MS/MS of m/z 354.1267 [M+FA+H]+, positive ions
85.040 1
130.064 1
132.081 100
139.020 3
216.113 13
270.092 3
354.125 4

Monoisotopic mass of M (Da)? 307.1155. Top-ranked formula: C15H18FN3OS. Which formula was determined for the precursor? C16H21FN3O3S+. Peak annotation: 132.081 C9H10N+. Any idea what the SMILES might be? CC(Cc1ccccc1F)NC(=O)NC(C)c1nccs1. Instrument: Bruker timsTOF Pro 2. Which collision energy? 20 eV. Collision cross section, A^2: 175.7.
